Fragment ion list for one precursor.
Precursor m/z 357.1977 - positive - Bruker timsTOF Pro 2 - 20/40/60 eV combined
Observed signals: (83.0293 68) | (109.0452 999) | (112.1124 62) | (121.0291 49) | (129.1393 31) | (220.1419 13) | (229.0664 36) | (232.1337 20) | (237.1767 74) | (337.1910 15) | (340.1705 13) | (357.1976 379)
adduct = [M+H]+
neutral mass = 356.1900
precursor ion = C21H26FN2O2+
fragments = 229.0664 C14H10FO2+; 129.1393 C7H17N2+; 121.0291 C7H5O2+; 112.1124 C7H14N+; 109.0452 C7H6F+
diagnostic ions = 109.0452 = fluorobenzyl
formula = C21H25FN2O2
rdbe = 10
groups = amide, primary amine, benzene ring, piperidine, aryl fluoride
smiles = CC(N)C1CCCN(C(=O)c2ccccc2OCc2ccc(F)cc2)C1
